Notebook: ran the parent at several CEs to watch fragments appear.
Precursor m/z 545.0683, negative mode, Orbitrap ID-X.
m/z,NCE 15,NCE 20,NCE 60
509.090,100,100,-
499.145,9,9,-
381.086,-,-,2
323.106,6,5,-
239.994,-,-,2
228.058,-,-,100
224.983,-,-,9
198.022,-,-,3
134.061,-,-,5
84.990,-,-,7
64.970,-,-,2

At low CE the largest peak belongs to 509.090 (C24H21ClF3N2O3S-); by high CE, 228.058 (C14H11ClN-) is largest.
Question: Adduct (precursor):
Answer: [M+Cl]-
Question: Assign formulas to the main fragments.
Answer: 509.090 C24H21ClF3N2O3S-, 228.058 C14H11ClN-
Question: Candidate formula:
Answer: C24H22ClF3N2O3S
Question: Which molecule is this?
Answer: RTC-5
Question: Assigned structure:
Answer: O=S(=O)(NCCCN1c2ccccc2CCc2ccc(Cl)cc21)c1ccc(OC(F)(F)F)cc1
